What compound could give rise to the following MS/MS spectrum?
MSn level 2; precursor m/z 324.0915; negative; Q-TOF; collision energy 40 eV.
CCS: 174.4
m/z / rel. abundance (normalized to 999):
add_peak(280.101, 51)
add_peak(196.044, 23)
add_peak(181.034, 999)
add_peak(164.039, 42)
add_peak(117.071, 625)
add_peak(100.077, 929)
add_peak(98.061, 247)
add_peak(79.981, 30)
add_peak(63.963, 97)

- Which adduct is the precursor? [M-H]-
- Formula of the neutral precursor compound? C15H19NO5S
- Connectivity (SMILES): O=C(O)C(NS(=O)(=O)C1CC1c1ccccc1)C1CCCO1
